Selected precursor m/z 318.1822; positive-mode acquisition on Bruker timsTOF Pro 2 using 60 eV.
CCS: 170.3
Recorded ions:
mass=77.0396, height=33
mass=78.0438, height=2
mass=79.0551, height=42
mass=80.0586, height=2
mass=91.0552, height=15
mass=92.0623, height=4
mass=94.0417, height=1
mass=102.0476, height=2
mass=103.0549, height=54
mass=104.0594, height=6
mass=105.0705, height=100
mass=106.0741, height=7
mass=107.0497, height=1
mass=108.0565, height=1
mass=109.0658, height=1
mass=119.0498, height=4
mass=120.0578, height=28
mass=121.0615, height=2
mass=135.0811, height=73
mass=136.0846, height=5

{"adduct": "[M+H]+", "precursor_ion": "C17H24N3O3+", "formula": "C17H23N3O3", "smiles": "C1COC(C)C(c2nc(C)no2)N1CCc1ccc(OC)cc1"}
